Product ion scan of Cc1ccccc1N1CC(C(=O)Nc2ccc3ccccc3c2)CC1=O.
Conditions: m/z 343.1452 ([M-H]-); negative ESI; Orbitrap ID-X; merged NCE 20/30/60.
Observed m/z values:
strong (>30%): 224.0711
medium (5-30%): 142.0654 160.0759 188.0709 196.0758 343.1448
weak (<5%): 41.9980 53.0027 181.0524 194.0602
